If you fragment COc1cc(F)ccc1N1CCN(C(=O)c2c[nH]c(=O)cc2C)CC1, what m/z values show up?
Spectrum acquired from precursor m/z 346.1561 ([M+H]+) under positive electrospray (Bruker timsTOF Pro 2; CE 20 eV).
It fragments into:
211.124:100 = C11H16FN2O+,136.040:97 = C7H6NO2+,346.157:50 = C18H21FN3O3+
